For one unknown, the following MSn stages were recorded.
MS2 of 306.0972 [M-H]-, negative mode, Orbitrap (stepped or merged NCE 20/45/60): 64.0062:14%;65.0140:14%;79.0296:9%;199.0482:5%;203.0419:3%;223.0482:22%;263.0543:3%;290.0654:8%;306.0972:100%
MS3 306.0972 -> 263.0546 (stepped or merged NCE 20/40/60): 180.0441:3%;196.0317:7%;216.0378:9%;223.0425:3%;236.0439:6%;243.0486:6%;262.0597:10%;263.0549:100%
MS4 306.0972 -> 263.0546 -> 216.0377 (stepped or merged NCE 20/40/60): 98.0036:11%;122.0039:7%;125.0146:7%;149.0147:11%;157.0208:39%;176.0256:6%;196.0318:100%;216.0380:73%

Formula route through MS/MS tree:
C14H11F3N5- -(C2H5N)-> C12H6F3N4- -(CH2FN)-> C11H4F2N3-
formula: C14H12F3N5
smiles: Cn1ncc2c(Nc3cccc(CC(F)(F)F)c3)ncnc21
